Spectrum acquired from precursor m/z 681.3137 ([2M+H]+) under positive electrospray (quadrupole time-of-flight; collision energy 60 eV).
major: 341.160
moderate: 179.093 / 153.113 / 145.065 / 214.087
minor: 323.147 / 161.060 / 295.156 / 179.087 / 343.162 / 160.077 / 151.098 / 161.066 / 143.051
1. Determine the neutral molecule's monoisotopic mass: 340.1535
2. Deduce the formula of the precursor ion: C36H41N8O6+
3. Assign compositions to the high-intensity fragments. 341.160 C18H21N4O3+, 214.087 C13H12NO2+, 179.093 C8H11N4O+, 153.113 C7H13N4+, 145.065 C10H9O+
4. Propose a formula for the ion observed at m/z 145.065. C10H9O+
5. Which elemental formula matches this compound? C18H20N4O3
6. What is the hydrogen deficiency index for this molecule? 11
7. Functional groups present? lactone, amide, benzene ring
8. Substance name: 3-{3-ethyl-5H,6H,7H,8H-[1,2,4]triazolo[4,3-a]pyrazine-7-carbonyl}-3-methyl-3,4-dihydro-1H-2-benzopyran-1-one
9. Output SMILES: CCc1nnc2n1CCN(C(=O)C1(C)Cc3ccccc3C(=O)O1)C2
